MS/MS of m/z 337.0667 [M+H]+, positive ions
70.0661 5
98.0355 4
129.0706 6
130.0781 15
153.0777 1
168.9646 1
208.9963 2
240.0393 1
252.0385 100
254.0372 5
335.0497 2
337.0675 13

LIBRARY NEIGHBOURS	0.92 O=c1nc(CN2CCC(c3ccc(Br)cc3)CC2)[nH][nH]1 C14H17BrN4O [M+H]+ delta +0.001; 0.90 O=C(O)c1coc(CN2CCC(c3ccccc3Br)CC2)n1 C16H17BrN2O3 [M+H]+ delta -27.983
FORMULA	C14H17BrN4O
RDBE	8
GROUPS	tertiary amine; benzene ring; piperidine; aryl bromide
SMILES	c1ccc(C2CCN(Cc3nc(=O)[nH][nH]3)CC2)c(Br)c1
INSTRUMENT	Bruker timsTOF Pro 2
COLLISION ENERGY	40 eV
CCS	173.3
